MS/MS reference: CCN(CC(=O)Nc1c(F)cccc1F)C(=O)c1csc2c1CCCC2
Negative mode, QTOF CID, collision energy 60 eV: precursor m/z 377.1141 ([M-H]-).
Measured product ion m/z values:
MZ                 Relative intensity Ion
88.019             129                C6H2N-
116.014            382                C7H2NO-
128.032            460                C6H4F2N-
136.020            968                C7H3FNO-
137.043            322                C8H9S-
216.034            270
293.073            999
307.055            142                C17H11N2O2S-
